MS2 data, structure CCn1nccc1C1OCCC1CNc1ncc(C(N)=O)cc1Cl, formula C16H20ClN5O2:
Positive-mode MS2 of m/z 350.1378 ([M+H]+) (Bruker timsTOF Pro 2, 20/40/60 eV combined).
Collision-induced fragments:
Large (30-100%): 184.0276; 167.1185
Medium (5-30%): 350.1377; 333.1106; 179.1188; 167.0012; 139.0064; 137.1077; 121.0766; 111.9953
Small (0-5%): 155.0005; 149.1074; 94.0654; 81.0449
Ion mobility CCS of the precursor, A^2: 169.2
